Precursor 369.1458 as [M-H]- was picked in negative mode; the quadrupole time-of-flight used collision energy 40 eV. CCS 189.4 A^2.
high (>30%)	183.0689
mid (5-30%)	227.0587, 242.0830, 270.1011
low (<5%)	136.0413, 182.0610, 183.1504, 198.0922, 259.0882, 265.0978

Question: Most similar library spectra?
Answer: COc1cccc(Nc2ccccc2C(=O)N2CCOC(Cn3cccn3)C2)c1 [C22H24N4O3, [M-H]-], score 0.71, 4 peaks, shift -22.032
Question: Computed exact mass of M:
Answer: 370.1529
Question: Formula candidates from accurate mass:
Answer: C20H22N2O5 (+0.6 ppm), C15H23ClF4N4 (-4.5 ppm), C23H24ClFO (+8.4 ppm), C22H24FO2P (+8.9 ppm), C13H22ClF3N6O (+9.5 ppm); 91 CHNOPSFCl formulas within 10 ppm
Question: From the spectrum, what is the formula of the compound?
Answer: C20H22N2O5
Question: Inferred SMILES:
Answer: COc1ccc(Nc2ccccc2C(=O)N2CCOC(CC(=O)O)C2)cc1
